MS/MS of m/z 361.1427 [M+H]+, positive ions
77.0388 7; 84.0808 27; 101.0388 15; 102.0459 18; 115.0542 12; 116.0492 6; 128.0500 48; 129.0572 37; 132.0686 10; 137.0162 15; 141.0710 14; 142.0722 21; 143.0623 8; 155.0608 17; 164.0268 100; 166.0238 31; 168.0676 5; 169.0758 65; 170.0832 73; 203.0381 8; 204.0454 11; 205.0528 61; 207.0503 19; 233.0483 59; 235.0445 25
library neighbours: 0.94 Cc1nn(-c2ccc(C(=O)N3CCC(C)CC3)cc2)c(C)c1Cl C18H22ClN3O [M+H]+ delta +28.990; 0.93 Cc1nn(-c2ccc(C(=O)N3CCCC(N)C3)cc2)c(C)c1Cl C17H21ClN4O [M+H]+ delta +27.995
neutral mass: 360.1353
formula: C18H21ClN4O2
diagnostic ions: 77.0388 = phenyl
smiles: Cc1nn(-c2ccc(C(=O)NC3CCCCNC3=O)cc2)c(C)c1Cl
instrument: Bruker timsTOF Pro 2
collision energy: 60 eV
ccs: 198.3
